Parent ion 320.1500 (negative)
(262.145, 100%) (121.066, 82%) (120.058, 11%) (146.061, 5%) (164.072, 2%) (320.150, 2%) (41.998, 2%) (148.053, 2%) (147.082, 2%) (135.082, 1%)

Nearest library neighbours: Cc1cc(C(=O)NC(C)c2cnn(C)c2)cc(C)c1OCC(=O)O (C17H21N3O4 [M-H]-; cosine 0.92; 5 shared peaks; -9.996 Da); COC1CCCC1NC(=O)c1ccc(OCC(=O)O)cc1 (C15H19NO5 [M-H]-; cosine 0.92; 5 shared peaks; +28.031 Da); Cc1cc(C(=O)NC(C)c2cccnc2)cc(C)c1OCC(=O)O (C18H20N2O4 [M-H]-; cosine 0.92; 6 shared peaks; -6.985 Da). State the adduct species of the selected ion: [M-H]-. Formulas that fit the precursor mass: C15H25F2NO2S (-0.4 ppm), C17H23NO5 (-1.1 ppm), C10H23N7O3S (-3.2 ppm), C10H20FN7O4 (+3.7 ppm); 13 CHNOPSFCl formulas within 5 ppm. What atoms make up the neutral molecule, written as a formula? C17H23NO5. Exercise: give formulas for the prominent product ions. 262.145 C15H20NO3-; 146.061 C9H8NO-; 121.066 C8H9O-; 120.058 C8H8O-. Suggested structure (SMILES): Cc1cc(C(=O)NC(C)C2CCCO2)cc(C)c1OCC(=O)O. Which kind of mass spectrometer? Orbitrap ID-X, MSn scans merged into one pseudo-MS2. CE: merged NCE 15/20/40/60.
